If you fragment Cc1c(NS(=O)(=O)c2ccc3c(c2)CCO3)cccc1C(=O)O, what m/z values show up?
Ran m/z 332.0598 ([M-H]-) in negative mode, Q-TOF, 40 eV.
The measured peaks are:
(63.9623 2) O2S-, (105.0580 8) C7H7N-, (118.0429 100) C8H6O-, (134.0376 46) C8H6O2-, (182.0036 6) C8H6O3S-, (183.0124 89) C8H7O3S-, (198.0232 34) C8H8NO3S-
CCS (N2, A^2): 167.6
